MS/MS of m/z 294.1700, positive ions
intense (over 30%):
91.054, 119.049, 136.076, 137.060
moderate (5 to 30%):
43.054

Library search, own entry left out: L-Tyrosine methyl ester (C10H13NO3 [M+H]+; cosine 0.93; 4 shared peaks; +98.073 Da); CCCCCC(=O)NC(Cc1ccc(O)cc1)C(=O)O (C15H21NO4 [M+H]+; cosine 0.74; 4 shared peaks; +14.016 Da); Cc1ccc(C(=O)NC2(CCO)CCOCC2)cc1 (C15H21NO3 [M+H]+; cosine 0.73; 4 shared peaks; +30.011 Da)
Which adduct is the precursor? [M+H]+
Which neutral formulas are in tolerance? C16H23NO4 (+0.1 ppm), C9H23N7O2S (-2.3 ppm), C13H24FNO5 (-3.8 ppm), C17H19N5 (-4.5 ppm), C17H24FNS (+4.7 ppm); 9 CHNOPSFCl formulas within 5 ppm
Top-ranked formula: C16H23NO4
Calculated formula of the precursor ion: C16H24NO4+
Top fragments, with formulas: 137.060 C8H9O2+; 136.076 C8H10NO+; 119.049 C8H7O+; 91.054 C7H7+; 43.054 C3H7+
Groups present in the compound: ester, amide, phenol, methoxy, benzene ring
Substance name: Defensamide
SMILES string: CCCCCC(=O)NC(Cc1ccc(O)cc1)C(=O)OC
MS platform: Orbitrap ID-X
Energy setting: 60% (normalized)
